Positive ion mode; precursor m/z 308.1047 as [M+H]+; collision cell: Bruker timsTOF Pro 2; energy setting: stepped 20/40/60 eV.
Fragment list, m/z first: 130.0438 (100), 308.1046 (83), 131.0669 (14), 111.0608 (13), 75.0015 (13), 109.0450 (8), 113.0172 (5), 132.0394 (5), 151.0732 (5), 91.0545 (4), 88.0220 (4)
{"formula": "C12H16F3N3OS", "smiles": "CCc1nnc(NC(=O)C2CCCC(C(F)(F)F)C2)s1"}
